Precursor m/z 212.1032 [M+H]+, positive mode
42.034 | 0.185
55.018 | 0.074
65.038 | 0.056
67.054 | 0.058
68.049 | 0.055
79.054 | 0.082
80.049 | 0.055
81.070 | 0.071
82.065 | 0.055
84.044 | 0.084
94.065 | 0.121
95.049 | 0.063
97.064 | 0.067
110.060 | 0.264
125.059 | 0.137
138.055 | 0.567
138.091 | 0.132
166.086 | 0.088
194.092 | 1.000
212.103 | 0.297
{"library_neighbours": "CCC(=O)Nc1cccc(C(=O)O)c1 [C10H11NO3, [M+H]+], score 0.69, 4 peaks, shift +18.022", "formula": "C9H13N3O3", "neutral_losses": "H2O (water) to 194.092", "smiles": "Cn1cc(C2OCCCC2C(=O)O)nn1", "instrument": "Orbitrap ID-X", "collision_energy": "merged NCE 20/30/60"}
